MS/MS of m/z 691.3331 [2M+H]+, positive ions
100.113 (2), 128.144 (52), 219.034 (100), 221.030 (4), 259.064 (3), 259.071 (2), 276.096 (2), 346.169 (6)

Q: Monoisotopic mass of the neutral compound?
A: 345.1623
Q: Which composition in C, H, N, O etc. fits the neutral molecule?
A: C17H23N5OS
Q: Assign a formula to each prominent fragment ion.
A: 346.169 C17H24N5OS+, 128.144 C8H18N+
Q: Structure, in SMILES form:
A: C(O)CCN(CC(C)(C)C)c1ccc2nnc(-c3ccsc3)n2n1
Q: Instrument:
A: Bruker timsTOF Pro 2
Q: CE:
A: 60 eV
Q: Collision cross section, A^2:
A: 257.8
